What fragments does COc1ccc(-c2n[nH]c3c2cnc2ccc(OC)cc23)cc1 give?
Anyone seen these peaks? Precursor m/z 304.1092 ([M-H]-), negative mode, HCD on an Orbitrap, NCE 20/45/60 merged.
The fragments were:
218.0612[6],246.0573[13],274.0620[85] "C16H8N3O2-",289.0854[65] "C17H11N3O2-",304.1093[100] "C18H14N3O2-"
